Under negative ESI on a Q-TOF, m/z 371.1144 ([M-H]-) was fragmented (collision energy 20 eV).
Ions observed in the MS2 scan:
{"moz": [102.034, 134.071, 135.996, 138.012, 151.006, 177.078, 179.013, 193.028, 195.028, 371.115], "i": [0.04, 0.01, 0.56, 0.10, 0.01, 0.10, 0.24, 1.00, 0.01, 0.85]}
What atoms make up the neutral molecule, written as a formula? C16H17ClN8O
Groups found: amide, benzene ring, aryl chloride
Q: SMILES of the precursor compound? Cc1nc2n(n1)CC(NC(=O)Cn1nnc(-c3ccc(Cl)cc3)n1)CC2
